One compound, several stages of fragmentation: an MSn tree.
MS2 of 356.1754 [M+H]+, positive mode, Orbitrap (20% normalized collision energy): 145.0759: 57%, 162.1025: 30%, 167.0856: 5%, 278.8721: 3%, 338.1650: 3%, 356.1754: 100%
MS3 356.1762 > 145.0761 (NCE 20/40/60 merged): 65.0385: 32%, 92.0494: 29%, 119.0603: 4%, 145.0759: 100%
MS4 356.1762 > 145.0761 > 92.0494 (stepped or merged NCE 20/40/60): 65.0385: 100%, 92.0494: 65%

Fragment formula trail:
C23H22N3O+ -(C14H13NO)-> C9H9N2+ -(C3H3N)-> C6H6N+
Chemical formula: C23H21N3O
Structure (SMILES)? O=C(NCCc1nc2ccccc2[nH]1)C(c1ccccc1)c1ccccc1
